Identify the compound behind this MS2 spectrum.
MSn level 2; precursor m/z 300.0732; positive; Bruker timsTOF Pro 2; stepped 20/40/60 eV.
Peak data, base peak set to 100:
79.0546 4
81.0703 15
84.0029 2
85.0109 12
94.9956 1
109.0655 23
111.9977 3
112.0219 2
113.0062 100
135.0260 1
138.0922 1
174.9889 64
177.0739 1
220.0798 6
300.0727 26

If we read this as [M+H]+, the neutral should be 300.0732 - 1.0073 = 299.0659 Da.
43 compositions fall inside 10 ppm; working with C13H17NO3S2 (+3.1 ppm; RDBE 6).
Fragment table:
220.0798 C12H14NOS+, loss of CH4O2S
174.9889 C6H7O2S2+, loss of C7H11NO
109.0655 C7H9O+, loss of C6H9NO2S2
85.0109 C4H5S+, loss of C9H13NO3S
81.0703 C6H9+, loss of C7H9NO3S2
79.0546 C6H7+, loss of C7H11NO3S2
Assigned: (1R,2S)-N-[(5-methanesulfonylthiophen-2-yl)methyl]-[1,1'-bi(cyclopropane)]-2-carboxamide / C13H17NO3S2 / CS(=O)(=O)c1ccc(CNC(=O)C2CC2C2CC2)s1
